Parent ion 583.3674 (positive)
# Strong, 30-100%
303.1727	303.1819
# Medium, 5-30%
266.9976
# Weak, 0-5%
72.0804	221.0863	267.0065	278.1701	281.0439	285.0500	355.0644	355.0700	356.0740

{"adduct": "[2M+Na]+", "formula": "C14H24N4O2", "smiles": "CC1(C)CCC(CN2CCCC(c3nc(=O)[nH][nH]3)C2)O1", "name": "5-{1-[(5,5-dimethyloxolan-2-yl)methyl]piperidin-3-yl}-2,3-dihydro-1H-1,2,4-triazol-3-one", "instrument": "Bruker timsTOF Pro 2", "collision_energy": "20/40/60 eV combined", "ccs": "231.2"}
